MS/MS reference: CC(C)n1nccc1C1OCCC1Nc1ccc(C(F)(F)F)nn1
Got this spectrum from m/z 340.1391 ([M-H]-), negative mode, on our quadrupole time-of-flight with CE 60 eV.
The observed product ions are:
strong (>30%): 67.0313 94.0101 162.0283 [C5H3F3N3-] 184.0632
medium (5-30%): 82.0669 114.0153 [C5H2F2N-] 132.0251 153.0266 [C7H3F2N2-]
CCS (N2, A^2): 174.0
